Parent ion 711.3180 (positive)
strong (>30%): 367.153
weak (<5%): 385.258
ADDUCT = [2M+Na]+
FORMULA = C21H20N4O
FRAGMENTS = 367.153 C21H20N4NaO+
INSTRUMENT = Bruker timsTOF Pro 2
COLLISION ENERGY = 40 eV
CCS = 258.0
